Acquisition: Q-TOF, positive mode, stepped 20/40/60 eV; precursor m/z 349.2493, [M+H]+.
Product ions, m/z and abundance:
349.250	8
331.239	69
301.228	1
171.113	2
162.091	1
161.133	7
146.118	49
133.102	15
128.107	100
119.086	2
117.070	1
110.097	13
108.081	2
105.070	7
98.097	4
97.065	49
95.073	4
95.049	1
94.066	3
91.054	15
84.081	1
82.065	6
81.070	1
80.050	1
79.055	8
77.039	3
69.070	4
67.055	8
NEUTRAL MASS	348.2413
PRECURSOR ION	C20H33N2O3+
FRAGMENTS	331.239 C20H31N2O2+, 146.118 C7H16NO2+, 133.102 C10H13+, 128.107 C7H14NO+, 110.097 C7H12N+, 97.065 C6H9O+, 91.054 C7H7+, 79.055 C6H7+
NEUTRAL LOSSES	H2O (water) to 331.239
DIAGNOSTIC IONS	91.054 = benzyl/tropylium
FORMULA	C20H32N2O3
RDBE	6
GROUPS	alcohol, urea, benzene ring
SMILES	CC(Cc1ccc(C(C)C)cc1)NC(=O)N(C)CC1(O)CCOCC1
